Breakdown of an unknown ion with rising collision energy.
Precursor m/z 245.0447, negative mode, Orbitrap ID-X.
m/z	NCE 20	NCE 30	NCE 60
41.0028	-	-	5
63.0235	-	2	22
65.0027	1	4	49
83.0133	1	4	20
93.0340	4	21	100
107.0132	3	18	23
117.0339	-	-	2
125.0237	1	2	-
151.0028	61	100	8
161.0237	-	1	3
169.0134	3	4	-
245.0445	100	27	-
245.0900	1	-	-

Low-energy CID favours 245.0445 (C13H9O5-), whereas high-energy CID favours 93.0340 (C6H5O-).
Question: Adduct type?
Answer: [M-H]-
Question: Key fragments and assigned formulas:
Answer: 151.0028 C7H3O4-; 107.0132 C6H3O2-; 93.0340 C6H5O-; 63.0235 C5H3-
Question: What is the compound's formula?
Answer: C13H10O5
Question: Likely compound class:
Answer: Benzene and substituted derivatives
Question: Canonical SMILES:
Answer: O=C(c1ccc(O)cc1)c1c(O)cc(O)cc1O
Question: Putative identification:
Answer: iriflophenone
Question: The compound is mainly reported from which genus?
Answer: Iris
